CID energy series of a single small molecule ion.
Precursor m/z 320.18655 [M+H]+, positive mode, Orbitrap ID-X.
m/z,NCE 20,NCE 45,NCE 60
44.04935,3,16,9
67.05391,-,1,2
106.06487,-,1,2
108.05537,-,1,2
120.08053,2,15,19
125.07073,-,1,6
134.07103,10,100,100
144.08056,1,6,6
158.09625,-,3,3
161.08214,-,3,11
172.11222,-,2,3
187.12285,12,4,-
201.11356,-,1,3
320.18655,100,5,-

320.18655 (C19H22N5+) is most intense at low collision energy but is overtaken by 134.07103 (C7H8N3+) at high collision energy.
1. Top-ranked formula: C19H21N5
2. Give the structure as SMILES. c1cccc2ccnc(N3CCN(c4cc(C)nc(C)n4)CC3)c12
3. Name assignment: 1-[4-(2,6-Dimethylpyrimidin-4-yl)piperazin-1-yl]isoquinoline
